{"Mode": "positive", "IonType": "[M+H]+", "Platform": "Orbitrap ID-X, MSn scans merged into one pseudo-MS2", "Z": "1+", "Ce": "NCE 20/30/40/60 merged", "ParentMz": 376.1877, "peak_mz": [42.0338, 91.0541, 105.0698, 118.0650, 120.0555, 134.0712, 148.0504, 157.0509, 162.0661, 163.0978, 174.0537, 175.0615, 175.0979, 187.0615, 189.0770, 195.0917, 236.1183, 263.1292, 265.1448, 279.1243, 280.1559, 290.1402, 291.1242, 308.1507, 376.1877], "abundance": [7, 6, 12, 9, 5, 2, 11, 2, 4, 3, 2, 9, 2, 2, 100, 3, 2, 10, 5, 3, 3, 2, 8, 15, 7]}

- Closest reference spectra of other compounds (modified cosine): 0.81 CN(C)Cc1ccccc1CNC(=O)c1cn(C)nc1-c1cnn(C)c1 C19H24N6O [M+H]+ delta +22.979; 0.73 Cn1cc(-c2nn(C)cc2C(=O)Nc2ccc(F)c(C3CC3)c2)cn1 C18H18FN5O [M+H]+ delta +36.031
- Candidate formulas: C20H21N7O (-0.9 ppm), C15H32F2NO3PS (-1.2 ppm), C19H31ClFNOS (+1.4 ppm); 36 CHNOPSFCl formulas within 5 ppm
- Which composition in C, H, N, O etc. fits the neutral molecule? C20H21N7O
- Structure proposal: Cn1cc(-c2nn(C)cc2C(=O)NCc2cccc(Cn3cccn3)c2)cn1
